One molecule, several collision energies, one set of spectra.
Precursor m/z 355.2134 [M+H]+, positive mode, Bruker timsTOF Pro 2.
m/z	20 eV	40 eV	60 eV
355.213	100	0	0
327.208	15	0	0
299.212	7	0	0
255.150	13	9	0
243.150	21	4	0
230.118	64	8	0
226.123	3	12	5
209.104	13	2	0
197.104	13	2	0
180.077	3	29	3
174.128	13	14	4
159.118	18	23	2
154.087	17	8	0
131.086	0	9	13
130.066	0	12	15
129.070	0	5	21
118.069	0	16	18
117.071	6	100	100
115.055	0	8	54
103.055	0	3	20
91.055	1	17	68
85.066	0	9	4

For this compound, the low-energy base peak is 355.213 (C20H27N4O2+) and the high-energy base peak is 117.071 (C9H9+).
formula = C20H26N4O2
smiles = CC1(C)CC(c2ccccc2)N(C(=O)c2cn(C3CCOCC3)nn2)C1
name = 4-(4,4-dimethyl-2-phenylpyrrolidine-1-carbonyl)-1-(oxan-4-yl)-1H-1,2,3-triazole
